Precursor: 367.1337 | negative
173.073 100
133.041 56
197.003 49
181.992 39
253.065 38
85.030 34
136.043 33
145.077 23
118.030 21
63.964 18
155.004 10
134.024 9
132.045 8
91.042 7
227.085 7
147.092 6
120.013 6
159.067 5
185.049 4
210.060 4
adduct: [M-H]-
candidate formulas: C17H24N2O5S (+1.0 ppm), C9H23ClF2N6O5 (+6.3 ppm), C14H28N2O5S2 (-8.1 ppm), C20H26ClFOS (+8.9 ppm); 98 CHNOPSFCl formulas within 10 ppm
formula: C17H24N2O5S
precursor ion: C17H23N2O5S-
smiles: CCOC(=O)C1(C(=O)Nc2cccc(S(=O)(=O)NC(C)(C)C)c2)CC1
name: ethyl 1-{[3-(tert-butylsulfamoyl)phenyl]carbamoyl}cyclopropane-1-carboxylate
instrument: Bruker timsTOF Pro 2
collision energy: 60 eV
ccs: 189.8
